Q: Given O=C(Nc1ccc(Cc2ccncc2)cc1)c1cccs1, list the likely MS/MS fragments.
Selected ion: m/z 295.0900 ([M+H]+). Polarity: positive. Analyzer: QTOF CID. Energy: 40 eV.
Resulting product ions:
Strong [> 30 %]: m/z 110.990, 183.093
Medium [5–30 %]: m/z 92.050, 156.082, 169.089, 184.100, 211.088, 295.091
